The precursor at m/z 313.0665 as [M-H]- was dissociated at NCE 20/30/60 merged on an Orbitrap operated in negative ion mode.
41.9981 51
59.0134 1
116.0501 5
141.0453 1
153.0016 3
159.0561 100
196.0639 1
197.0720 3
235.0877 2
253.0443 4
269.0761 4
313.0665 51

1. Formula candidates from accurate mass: C13H21ClF2S2 (-1.1 ppm), C11H17F2O6P (+2.2 ppm), C8H19ClN6OS2 (-4.0 ppm), C16H14N2O3S (+4.0 ppm), C14H16F2N2S2 (+4.7 ppm); 33 CHNOPSFCl formulas within 5 ppm
2. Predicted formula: C16H14N2O3S
3. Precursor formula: C16H13N2O3S-
4. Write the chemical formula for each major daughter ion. 159.0561 C9H7N2O-, 116.0501 C8H6N-, 41.9981 CNO-
5. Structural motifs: carboxylic acid; amide; benzene ring; indole; thiophene
6. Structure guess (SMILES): c12cc[nH]c1cc(C(=O)NC(CC(=O)O)c1cccs1)cc2
7. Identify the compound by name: 3-[(1H-indol-6-yl)formamido]-3-(thiophen-2-yl)propanoic acid
